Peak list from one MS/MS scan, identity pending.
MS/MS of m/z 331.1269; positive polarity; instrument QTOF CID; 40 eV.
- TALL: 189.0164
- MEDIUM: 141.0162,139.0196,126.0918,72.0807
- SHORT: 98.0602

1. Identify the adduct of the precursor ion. [M+H]+
2. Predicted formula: C15H17F3N2O3
3. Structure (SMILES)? O=C(NCCC(=O)N1CCCC1)c1ccc(F)cc1OC(F)F
